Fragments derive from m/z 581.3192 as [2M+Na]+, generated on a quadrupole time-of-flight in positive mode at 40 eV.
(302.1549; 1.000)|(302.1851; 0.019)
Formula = C13H23F2NO3
Precursor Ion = C26H46F4N2NaO6+
